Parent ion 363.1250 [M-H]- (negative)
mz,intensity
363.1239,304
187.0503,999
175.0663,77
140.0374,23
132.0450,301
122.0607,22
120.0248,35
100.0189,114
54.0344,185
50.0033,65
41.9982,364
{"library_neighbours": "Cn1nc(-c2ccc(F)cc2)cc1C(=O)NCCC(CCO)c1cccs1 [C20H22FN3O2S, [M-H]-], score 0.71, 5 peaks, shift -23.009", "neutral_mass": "364.1336", "formula": "C20H17FN4O2", "rdbe": "14", "smiles": "Cn1nc(-c2ccc(F)cc2)cc1C(=O)Nc1ccc2c(c1)C(=O)NCC2", "instrument": "Orbitrap ID-X, MSn scans merged into one pseudo-MS2", "collision_energy": "NCE 20/30/40/60 merged"}
